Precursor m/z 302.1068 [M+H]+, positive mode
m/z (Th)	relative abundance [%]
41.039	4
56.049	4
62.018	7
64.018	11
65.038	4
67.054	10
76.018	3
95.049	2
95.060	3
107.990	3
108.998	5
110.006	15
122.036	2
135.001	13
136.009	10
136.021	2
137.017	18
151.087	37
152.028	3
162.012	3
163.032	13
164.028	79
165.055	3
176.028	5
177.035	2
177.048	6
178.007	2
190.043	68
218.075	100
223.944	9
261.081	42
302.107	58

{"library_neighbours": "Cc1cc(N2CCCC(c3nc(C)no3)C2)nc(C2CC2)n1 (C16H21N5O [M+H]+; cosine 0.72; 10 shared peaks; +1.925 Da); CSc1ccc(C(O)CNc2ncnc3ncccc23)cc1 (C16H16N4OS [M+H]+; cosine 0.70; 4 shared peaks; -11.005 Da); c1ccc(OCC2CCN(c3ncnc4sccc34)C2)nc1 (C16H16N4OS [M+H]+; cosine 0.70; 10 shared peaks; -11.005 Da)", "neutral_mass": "301.0997", "formula": "C14H15N5OS", "instrument": "Orbitrap ID-X, MSn scans merged into one pseudo-MS2", "collision_energy": "stepped or merged NCE 20/40/45/60"}
